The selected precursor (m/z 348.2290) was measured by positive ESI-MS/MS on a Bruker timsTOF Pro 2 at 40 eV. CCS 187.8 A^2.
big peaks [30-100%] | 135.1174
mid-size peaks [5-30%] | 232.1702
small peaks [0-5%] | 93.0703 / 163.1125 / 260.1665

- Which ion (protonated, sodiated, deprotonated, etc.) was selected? [M+H]+
- Candidate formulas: C19H29N3O3 (+2.4 ppm), C17H26FN7 (-4.7 ppm), C14H30ClN7O (+4.9 ppm), C19H29F4N (-5.4 ppm), C19H32ClF2N (+7.5 ppm); 19 CHNOPSFCl formulas within 10 ppm
- Based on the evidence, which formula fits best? C19H29N3O3
- Assigned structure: CC(NC(=O)C1CCCN1C(=O)C12CC3CC(CC(C3)C1)C2)C(N)=O
